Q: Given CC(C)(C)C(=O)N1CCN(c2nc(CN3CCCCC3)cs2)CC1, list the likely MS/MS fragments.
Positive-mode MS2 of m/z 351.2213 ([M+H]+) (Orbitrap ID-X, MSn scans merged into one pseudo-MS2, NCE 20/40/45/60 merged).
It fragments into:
mass = [41.0386, 44.0495, 44.9793, 57.0698, 70.0650, 70.9949, 80.0494, 98.0600, 126.0246, 139.0325, 148.0869, 149.0947, 154.1226, 182.0747, 266.1322, 351.2212];
y = [3, 2, 3, 57, 6, 6, 2, 9, 4, 6, 16, 3, 26, 15, 100, 77];
annotation = ["C3H5+", "C2H6N+", "", "C4H9+", "C4H8N+", "", "C5H6N+", "C5H8NO+", "C5H6N2S+", "C6H7N2S+", "", "", "C9H16NO+", "C8H12N3S+", "C13H20N3OS+", "C18H31N4OS+"]
